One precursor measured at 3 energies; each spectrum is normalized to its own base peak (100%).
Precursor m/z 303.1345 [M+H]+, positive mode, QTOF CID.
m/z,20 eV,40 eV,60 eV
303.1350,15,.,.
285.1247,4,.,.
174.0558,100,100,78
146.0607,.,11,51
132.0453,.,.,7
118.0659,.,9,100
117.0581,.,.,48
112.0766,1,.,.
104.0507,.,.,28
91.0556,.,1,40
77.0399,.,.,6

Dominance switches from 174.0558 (C10H8NO2+) to 118.0659 (C8H8N+) across the collision energy range.
Q: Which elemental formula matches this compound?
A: C16H18N2O4
Q: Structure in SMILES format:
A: O=C1CCc2cc(C(=O)N3CCCC(C(=O)O)C3)ccc2N1
